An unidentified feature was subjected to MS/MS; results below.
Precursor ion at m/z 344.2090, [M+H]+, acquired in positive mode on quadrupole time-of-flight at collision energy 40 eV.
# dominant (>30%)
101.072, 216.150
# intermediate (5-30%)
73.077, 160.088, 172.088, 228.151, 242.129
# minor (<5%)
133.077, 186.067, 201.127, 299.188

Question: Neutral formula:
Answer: C18H25N5O2
Question: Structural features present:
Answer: amide; tertiary amine; benzene ring; pyrazole
Question: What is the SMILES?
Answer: CC(C)(C)c1cc(NC(=O)CN(C)CC(N)=O)n(-c2ccccc2)n1
